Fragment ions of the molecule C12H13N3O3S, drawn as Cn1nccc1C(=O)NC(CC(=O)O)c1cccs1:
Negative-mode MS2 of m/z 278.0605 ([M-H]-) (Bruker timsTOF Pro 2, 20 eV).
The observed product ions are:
peaks = [(278.0603,53,"C12H12N3O3S-"),(234.0700,5,"C11H12N3OS-"),(153.0010,10,"C7H5O2S-"),(124.0517,100,"C5H6N3O-")]
Collision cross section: 164.1
